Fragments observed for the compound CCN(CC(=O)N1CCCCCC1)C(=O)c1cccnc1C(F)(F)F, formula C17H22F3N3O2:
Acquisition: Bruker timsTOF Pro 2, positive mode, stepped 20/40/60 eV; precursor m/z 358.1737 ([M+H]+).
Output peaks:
**dominant (above 30% of base peak)** 146.0218 [C6H3F3N+] 174.0168 [C7H3F3NO+] 259.0694 [C11H10F3N2O2+]
**intermediate (5-30%)** 96.0247 100.1126 [C6H14N+] 231.0745 [C10H10F3N2O+]
**minor (below 5%)** 358.1742 [C17H23F3N3O2+]
